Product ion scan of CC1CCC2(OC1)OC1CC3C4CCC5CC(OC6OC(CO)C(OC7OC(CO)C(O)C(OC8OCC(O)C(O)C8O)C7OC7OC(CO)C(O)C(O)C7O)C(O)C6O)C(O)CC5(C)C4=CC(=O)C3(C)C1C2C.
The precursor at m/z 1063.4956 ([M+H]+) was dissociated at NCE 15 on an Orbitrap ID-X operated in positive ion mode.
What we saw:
```
445.2952 [100]
295.1028 [33]
325.1134 [29]
607.3481 [19]
163.0599 [12]
```
